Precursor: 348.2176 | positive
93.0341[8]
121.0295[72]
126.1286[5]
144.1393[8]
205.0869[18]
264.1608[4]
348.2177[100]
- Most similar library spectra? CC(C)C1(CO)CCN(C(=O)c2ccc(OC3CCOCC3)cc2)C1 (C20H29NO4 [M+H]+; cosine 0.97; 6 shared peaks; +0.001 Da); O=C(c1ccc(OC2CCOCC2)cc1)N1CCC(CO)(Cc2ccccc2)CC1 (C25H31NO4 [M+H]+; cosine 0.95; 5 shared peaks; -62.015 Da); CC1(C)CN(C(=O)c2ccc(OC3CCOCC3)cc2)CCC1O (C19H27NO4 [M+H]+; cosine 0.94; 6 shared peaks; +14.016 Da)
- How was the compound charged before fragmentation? [M+H]+
- Composition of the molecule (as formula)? C20H29NO4
- Connectivity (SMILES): CCCC1(CO)CCN(C(=O)c2ccc(OC3CCOCC3)cc2)C1
- Which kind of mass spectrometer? Bruker timsTOF Pro 2
- Collision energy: 20/40/60 eV combined
- CCS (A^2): 194.6
